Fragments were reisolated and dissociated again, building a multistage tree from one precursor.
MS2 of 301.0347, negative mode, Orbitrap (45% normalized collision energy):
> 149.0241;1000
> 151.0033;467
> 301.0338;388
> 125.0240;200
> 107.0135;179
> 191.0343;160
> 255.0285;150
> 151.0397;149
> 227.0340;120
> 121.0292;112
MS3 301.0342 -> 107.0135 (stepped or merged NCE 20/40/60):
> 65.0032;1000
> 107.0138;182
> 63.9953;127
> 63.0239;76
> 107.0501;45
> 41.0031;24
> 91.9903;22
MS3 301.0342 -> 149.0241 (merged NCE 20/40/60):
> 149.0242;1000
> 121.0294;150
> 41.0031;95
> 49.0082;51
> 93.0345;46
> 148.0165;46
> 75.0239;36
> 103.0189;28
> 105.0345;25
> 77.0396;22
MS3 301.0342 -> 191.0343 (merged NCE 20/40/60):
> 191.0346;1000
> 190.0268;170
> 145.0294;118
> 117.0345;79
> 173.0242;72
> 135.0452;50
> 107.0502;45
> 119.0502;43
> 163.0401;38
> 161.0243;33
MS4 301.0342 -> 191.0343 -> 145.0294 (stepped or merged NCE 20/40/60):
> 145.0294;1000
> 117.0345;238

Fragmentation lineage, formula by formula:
C15H9O7- -(C9H6O5)-> C6H3O2-
C15H9O7- -(C7H4O4)-> C8H5O3-
Adduct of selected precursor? [M-H]-
Determine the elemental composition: C15H10O7
Identify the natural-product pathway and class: Shikimates and Phenylpropanoids / Flavonoids / Aurones
Putative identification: Bracteatin
Write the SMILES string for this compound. O=C1C(=Cc2cc(O)c(O)c(O)c2)Oc2cc(O)cc(O)c21
Taxonomic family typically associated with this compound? Rubiaceae
